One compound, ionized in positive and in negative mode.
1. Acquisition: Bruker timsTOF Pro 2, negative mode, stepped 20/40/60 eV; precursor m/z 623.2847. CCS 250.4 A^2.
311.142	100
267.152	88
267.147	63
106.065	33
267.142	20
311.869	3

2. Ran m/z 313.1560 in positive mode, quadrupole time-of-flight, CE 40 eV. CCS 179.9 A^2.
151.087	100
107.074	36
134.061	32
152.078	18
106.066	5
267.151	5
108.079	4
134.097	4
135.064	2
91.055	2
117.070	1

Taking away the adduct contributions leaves 312.1460 from 623.2847 as [2M-H]-, 312.1487 from 313.1560 as [M+H]+.
Formula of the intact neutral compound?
C18H20N2O3
Give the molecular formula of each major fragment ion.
from the [2M-H]- precursor, 311.142 C18H19N2O3-; 267.152 C17H19N2O-; 106.065 C7H8N-
SMILES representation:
CCC(NC(=O)Cc1ccc(C)nc1)(C(=O)O)c1ccccc1
